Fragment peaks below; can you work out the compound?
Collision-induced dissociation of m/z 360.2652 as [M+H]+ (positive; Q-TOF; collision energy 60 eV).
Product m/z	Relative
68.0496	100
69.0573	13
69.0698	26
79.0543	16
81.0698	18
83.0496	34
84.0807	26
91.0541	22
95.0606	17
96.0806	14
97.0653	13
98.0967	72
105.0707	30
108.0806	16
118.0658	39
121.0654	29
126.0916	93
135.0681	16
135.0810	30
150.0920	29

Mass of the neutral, [M+H]+ basis: 360.2652 - 1.0073 = 359.2579 Da
Even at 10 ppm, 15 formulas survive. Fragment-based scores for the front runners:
C14H33N9S -0.1 ppm, 91%
C21H33N3O2 +1.8 ppm, 100%
C14H30FN9O +6.1 ppm, 94%
C16H31F2N7 -8.3 ppm, 91%
C17H29N9 +9.3 ppm, 100%
Fragment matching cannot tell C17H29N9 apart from C21H33N3O2; the correct formula is C21H33N3O2 (+1.8 ppm, RDBE 7).
Can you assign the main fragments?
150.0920 C9H12NO+, loss of C12H22N2O
135.0810 C9H11O+, loss of C12H23N3O
126.0916 C7H12NO+, loss of C14H22N2O
121.0654 C8H9O+, loss of C13H25N3O
118.0658 C8H8N+, loss of C13H26N2O2
105.0707 C8H9+, loss of C13H25N3O2
98.0967 C6H12N+, loss of C15H22N2O2
83.0496 C5H7O+, loss of C16H27N3O
68.0496 C4H6N+, loss of C17H28N2O2
Matched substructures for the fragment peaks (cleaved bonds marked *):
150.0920 *NCC(*)c1ccccc1OC
135.0810 *CC(*)c1ccccc1OC
126.0916 *C(=O)C(C)C1CCNC1
121.0654 *C(*)c1ccccc1OC
Identified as COc1ccccc1C(CNC(=O)C(C)C1CCNC1)N1CCCCC1 (molecular formula C21H33N3O2).
